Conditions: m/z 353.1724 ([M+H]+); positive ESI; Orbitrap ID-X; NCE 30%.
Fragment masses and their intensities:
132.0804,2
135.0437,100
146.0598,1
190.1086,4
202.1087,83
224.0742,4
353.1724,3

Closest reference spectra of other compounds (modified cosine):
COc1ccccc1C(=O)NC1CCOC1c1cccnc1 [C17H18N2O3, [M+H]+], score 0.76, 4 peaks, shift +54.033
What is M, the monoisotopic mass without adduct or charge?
352.1648
Molecular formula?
C18H20N6O2
Annotated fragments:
202.1087 C10H12N5+; 190.1086 C9H12N5+; 135.0437 C8H7O2+
Which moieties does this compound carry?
amide, methoxy, benzene ring, pyrazole
Deduced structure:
CCc1nc(C2CN(C(=O)c3ccc(OC)cc3)Cc3cn[nH]c32)n[nH]1
